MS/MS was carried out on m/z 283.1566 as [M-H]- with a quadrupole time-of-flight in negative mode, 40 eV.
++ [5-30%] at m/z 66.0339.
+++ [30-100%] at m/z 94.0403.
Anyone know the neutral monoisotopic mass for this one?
284.1637
Formula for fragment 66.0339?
C4H4N-
Anyone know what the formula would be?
C16H20N4O
Calculate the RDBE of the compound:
9
Present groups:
amide, benzene ring
Resolved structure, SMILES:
Cc1ccccc1C1(C(=O)NC(C)c2nc[nH]n2)CCC1
